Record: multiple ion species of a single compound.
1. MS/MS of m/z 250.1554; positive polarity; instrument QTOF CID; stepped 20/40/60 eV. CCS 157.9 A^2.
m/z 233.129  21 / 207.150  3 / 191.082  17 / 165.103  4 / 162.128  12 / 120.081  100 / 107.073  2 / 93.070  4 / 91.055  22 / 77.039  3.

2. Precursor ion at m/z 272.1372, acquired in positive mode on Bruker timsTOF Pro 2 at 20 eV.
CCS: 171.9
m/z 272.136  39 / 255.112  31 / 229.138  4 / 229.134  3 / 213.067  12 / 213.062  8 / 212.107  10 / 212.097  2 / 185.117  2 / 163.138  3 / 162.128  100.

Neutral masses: 249.1481 from 250.1554 as [M+H]+; 249.1480 from 272.1372 as [M+Na]+.
{"formula": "C13H19N3O2", "fragments": "from the [M+Na]+ precursor, 255.112 C13H16N2NaO2+, 229.134 C12H18N2NaO+, 212.107 C12H15NNaO+, 162.128 C11H16N+", "name": "{2-[(2-methylphenyl)(propan-2-yl)amino]acetyl}urea", "smiles": "N(C(N)=O)C(=O)CN(c1ccccc1C)C(C)C"}
